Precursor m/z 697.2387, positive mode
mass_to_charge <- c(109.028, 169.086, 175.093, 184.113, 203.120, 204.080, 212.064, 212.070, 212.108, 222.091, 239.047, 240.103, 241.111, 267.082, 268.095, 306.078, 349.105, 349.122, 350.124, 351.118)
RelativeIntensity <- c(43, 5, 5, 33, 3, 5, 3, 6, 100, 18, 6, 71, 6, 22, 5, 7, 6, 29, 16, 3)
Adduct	[2M+H]+
Formula	C17H20N2O4S
Precursor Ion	C34H41N4O8S2+
Groups	amide, sulfonamide, benzene ring, furan
Smiles	Cc1occc1C(=O)N1CCCc2ccc(S(=O)(=O)N(C)C)cc21
Instrument	Bruker timsTOF Pro 2
Collision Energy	60 eV
Ccs	247.7
